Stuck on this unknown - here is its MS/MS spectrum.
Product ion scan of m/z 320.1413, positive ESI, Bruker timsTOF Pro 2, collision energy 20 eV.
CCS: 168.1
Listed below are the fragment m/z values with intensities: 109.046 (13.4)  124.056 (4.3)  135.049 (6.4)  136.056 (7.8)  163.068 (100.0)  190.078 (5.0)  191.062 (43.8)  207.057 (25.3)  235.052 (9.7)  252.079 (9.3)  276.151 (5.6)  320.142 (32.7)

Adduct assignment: [M+H]+
What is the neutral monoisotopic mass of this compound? 319.1332
What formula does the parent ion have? C16H19FN3O3+
Fragment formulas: 276.151 C15H19FN3O+, 252.079 C11H11FN3O3+, 235.052 C11H8FN2O3+, 207.057 C10H8FN2O2+, 191.062 C10H8FN2O+, 163.068 C9H8FN2+, 109.046 C7H6F+
Suggest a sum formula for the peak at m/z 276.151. C15H19FN3O+
What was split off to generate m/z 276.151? CO2
Which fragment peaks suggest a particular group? 109.046 = fluorobenzyl
State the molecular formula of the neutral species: C16H18FN3O3
Rings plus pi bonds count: 9
What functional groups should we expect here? amide, benzene ring, aryl fluoride
What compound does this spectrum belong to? N-(cyclobutylmethyl)-2-{3-[(4-fluorophenyl)methyl]-5-oxo-4,5-dihydro-1,2,4-oxadiazol-4-yl}acetamide
Identify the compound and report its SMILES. O=C(Cn1c(Cc2ccc(F)cc2)noc1=O)NCC1CCC1
